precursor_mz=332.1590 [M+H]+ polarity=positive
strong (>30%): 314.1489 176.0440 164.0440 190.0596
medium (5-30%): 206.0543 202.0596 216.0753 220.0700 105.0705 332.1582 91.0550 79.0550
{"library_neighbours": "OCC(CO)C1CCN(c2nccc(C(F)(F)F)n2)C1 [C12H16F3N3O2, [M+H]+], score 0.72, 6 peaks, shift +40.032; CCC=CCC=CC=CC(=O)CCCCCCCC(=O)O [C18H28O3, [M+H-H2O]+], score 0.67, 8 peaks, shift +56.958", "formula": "C15H20F3N3O2", "fragments": "314.1489 C15H19F3N3O+, 220.0700 C8H9F3N3O+, 216.0753 C9H9F3N3+, 206.0543 C7H7F3N3O+, 202.0596 C8H7F3N3+, 190.0596 C7H7F3N3+, 176.0440 C6H5F3N3+, 164.0440 C5H5F3N3+", "groups": "alcohol; piperidine; pyrimidine; trifluoromethyl", "smiles": "OCC1CCC2(CCOCC2)CN1c1nccc(C(F)(F)F)n1", "instrument": "Bruker timsTOF Pro 2", "collision_energy": "40 eV"}
